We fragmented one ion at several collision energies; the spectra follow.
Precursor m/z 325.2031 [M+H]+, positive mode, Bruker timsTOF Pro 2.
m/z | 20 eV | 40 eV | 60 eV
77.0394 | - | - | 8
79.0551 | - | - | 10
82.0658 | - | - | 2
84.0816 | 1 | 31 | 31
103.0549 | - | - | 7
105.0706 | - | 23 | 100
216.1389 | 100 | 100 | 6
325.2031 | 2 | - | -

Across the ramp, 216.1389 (C14H18NO+) is the base peak at the low end and 105.0706 (C8H9+) at the high end.
- Which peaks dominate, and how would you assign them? 216.1389 C14H18NO+; 105.0706 C8H9+; 84.0816 C5H10N+; 79.0551 C6H7+
- Which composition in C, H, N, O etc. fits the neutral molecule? C19H24N4O
- Structure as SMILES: n1nc(C2CC2)cn1CC1CCCN1C(=O)Cc1ccccc1C
